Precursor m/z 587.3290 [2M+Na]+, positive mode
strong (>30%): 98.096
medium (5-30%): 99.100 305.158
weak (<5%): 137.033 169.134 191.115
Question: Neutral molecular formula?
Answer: C13H22N4O3
Question: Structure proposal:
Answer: CCNC(=O)N1CCCCCC1c1noc(COC)n1
Question: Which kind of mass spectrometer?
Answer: Bruker timsTOF Pro 2
Question: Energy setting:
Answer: 60 eV
Question: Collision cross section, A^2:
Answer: 235.1
